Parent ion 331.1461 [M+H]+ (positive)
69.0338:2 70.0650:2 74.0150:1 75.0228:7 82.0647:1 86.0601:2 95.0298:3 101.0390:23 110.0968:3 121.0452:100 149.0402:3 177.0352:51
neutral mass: 330.1380
formula: C18H19FN2O3
smiles: Cc1ccc(F)c2oc(C(=O)N3CCC(N4CCCC4=O)C3)cc12
instrument: Bruker timsTOF Pro 2
collision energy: 60 eV
ccs: 177.1
